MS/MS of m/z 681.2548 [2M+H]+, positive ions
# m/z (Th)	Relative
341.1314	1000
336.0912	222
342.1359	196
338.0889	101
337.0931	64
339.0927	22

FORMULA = C16H18F2N2O4
INSTRUMENT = Bruker timsTOF Pro 2
COLLISION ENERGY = 20 eV
CCS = 240.4
